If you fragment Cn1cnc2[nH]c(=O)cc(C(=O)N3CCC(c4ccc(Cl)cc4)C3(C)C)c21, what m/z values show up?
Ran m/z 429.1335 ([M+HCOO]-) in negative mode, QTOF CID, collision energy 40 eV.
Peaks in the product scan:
148.052  10% C7H6N3O-
203.057  13% C9H7N4O2-
332.130  6%
368.104  91%
383.127  100% C20H20ClN4O2-
384.126  6%
384.139  17% C20H21ClN4O2-
